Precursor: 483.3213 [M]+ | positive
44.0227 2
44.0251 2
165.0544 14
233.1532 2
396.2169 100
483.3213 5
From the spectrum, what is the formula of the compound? C29H43N2O4+. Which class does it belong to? Benzenoids > Benzene and substituted derivatives > Anilides. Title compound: Otilonium. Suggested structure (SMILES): CCCCCCCCOc1ccccc1C(=O)Nc1ccc(C(=O)OCC[N+](C)(CC)CC)cc1. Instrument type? Orbitrap ID-X. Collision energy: NCE 30%.
